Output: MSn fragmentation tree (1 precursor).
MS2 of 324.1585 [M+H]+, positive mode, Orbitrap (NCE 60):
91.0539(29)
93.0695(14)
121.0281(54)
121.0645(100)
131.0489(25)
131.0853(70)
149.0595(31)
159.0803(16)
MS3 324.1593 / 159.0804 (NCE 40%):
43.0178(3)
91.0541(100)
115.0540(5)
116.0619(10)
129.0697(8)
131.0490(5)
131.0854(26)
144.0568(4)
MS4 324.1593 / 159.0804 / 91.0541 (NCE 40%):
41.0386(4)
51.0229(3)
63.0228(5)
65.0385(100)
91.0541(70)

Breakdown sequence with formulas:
C20H22NO3+, minus C9H11NO2 gives C11H11O+, minus C4H4O gives C7H7+
Question: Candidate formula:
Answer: C20H21NO3
Question: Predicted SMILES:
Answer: CCOc1ccccc1C(=O)NC(C)Cc1cc2ccccc2o1
Question: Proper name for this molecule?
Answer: N-[1-(1-benzofuran-2-yl)propan-2-yl]-2-ethoxybenzamide
